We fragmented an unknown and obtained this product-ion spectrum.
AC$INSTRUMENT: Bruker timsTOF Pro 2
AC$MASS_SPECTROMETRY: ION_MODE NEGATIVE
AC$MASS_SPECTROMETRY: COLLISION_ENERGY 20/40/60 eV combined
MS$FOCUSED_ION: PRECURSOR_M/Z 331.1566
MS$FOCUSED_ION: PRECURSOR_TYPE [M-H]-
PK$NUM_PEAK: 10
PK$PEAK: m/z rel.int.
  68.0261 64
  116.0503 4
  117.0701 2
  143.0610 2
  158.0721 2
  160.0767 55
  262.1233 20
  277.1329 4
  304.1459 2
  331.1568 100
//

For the [M-H]- case the neutral comes to 331.1566 + 1.0073 = 332.1639 Da.
formula_candidates=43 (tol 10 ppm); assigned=C20H20N4O; error=+0.5 ppm; rdbe=13
Interpreting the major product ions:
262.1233 C18H16NO-, loss of C2H3N3
160.0767 C10H10NO-, loss of C10H9N3
116.0503 C8H6N-, loss of C12H13N3O
68.0261 C2H2N3-, loss of C18H17NO
Rough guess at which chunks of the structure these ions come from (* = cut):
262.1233 *Cc1ccccc1CNC(=O)C1CC1c1ccccc1
160.0767 *NC(=O)C1CC1c1ccccc1
116.0503 *Cc1ccccc1CN*
68.0261 *n1cncn1
Our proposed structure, O=C(NCc1ccccc1Cn1cncn1)C1CC1c1ccccc1, matches the formula C20H20N4O.
